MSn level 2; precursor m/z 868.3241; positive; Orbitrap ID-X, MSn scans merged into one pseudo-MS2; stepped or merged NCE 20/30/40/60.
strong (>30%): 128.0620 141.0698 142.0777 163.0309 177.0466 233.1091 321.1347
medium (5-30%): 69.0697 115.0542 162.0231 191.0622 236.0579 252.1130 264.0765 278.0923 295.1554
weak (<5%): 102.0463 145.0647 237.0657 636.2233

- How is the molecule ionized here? [M+H]+
- Proposed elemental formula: C45H50ClN7O7S
- Putative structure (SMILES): CC1(C)CCC(CN2CCN(c3ccc(C(=O)NS(=O)(=O)c4ccc(NCC5CCOCC5)c([N+](=O)[O-])c4)c(Oc4cnc5[nH]ccc5c4)c3)CC2)=C(c2ccc(Cl)cc2)C1
- So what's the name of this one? Venetoclax
